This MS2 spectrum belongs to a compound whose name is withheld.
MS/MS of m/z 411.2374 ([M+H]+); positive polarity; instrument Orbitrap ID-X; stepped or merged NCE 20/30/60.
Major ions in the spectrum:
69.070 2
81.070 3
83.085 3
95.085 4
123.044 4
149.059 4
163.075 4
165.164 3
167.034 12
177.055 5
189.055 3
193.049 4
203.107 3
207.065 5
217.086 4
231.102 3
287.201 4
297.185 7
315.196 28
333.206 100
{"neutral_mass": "410.2305", "precursor_ion": "C22H35O7+", "fragments": "333.206 C20H29O4+, 315.196 C20H27O3+, 167.034 C8H7O4+", "formula": "C22H34O7", "rdbe": "6", "class": "Fatty Acyls / Fatty alcohols", "np_class": "Shikimates and Phenylpropanoids > Phenolic acids (C6-C1)", "groups": "carboxylic acid, ester, phenol, alcohol, benzene ring, long alkyl chain", "smiles": "c1(O)cc(O)cc(CC(CCCCCCCCCC(C)O)OC(C)=O)c1C(=O)O", "name": "2-[(2R,12S)-2-acetyloxy-12-hydroxytridecyl]-4,6-dihydroxybenzoic acid", "reported_from": "Ononis viscosa"}
